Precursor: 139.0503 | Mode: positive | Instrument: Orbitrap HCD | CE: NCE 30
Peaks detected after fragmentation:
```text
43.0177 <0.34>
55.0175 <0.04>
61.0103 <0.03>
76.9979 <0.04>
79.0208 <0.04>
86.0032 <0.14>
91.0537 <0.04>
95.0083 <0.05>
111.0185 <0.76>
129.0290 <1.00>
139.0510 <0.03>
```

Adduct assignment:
[M+H-H2O]+
What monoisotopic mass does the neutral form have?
156.0535
Top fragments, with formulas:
111.0185 C4H3N2O2+
Neutral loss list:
C2H4 (ethylene) to 111.0185
Which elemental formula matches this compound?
C6H8N2O3
Double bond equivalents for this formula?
4
Resolved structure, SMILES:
CCn1[nH]c(C(=O)O)cc1=O
